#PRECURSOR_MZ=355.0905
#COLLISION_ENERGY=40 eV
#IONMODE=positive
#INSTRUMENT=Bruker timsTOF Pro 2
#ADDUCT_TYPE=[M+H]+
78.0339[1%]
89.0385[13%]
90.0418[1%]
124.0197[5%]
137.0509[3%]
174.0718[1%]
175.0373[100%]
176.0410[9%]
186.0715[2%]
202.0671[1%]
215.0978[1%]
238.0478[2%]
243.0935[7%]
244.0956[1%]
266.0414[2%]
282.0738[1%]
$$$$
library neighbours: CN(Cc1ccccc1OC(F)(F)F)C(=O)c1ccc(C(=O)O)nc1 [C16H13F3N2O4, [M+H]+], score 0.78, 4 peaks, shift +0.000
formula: C16H13F3N2O4
smiles: CN(Cc1ccc(OC(F)(F)F)cc1)C(=O)c1ccc(C(=O)O)nc1
